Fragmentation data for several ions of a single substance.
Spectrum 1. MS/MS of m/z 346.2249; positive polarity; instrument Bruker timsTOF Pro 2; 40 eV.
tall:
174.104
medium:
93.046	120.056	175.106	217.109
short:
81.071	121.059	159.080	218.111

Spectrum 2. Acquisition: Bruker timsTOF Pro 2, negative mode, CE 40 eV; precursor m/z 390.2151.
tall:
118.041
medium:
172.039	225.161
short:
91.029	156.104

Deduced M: 345.2176 from 346.2249 as [M+H]+; 345.2169 from 390.2151 as [M+HCOO]-.
{"formula": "C18H27N5O2", "fragments": "from the [M+HCOO]- precursor, 225.161 C12H21N2O2-; 118.041 C6H4N3-", "smiles": "c1cccc2nnc(C(NC(=O)NCC3(COC)CCC3)C(C)C)n12"}
